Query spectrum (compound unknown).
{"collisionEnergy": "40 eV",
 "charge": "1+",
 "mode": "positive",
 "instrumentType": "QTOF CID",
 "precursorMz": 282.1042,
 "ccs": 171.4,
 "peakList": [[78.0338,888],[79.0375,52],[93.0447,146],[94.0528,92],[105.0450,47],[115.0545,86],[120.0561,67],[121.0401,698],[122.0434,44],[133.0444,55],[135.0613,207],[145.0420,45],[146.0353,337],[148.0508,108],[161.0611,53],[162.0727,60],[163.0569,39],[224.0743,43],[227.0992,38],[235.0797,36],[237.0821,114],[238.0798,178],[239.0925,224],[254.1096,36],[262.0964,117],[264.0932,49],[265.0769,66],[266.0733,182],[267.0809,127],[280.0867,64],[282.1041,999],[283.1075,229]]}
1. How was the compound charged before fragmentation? [M+H]+
2. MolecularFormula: C16H12FN3O
3. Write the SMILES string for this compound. Cc1ccc(F)cc1C=Cc1nc2cnccc2c(=O)[nH]1
